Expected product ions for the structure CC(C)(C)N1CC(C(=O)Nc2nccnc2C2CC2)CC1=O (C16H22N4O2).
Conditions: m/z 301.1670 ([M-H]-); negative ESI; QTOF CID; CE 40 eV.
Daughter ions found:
118.041 62 C6H4N3-
126.092 7 C7H12NO-
131.050 2
132.057 49 C7H6N3-
134.073 100 C7H8N3-
154.087 5 C8H12NO2-
168.057 5 C10H6N3-
301.168 10 C16H21N4O2-
